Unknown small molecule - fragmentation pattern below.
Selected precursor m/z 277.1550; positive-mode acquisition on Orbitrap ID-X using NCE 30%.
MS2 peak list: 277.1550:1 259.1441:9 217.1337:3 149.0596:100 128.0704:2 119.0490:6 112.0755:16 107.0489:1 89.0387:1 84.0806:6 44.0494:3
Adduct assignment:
[M+H]+
Based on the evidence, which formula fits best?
C15H20N2O3
Propose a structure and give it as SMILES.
COCc1cccc(C(=O)NC2CCCN(C)C2=O)c1
